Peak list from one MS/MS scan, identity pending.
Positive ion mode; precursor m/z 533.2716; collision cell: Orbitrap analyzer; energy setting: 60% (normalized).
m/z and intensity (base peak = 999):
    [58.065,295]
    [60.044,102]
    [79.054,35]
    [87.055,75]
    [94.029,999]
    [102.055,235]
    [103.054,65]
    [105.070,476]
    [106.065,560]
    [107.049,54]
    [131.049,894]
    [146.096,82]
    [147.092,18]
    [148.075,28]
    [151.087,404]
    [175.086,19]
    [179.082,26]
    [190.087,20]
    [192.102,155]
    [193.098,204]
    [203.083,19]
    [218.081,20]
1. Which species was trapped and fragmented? [M+NH4]+
2. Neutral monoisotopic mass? 515.2380
3. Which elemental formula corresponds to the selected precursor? C25H37N6O7+
4. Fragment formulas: 131.049 C9H7O+, 106.065 C7H8N+, 94.029 C5H4NO+
5. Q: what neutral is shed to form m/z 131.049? C16H30N6O6
6. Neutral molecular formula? C25H33N5O7
7. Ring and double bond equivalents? 12
8. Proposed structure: CCC(NC(=O)CC(NC(=O)C(CO)NC(=O)C(CC)NC(=O)c1ccc[nH]1)c1ccccc1)C(=O)O
9. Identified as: Asterinin D
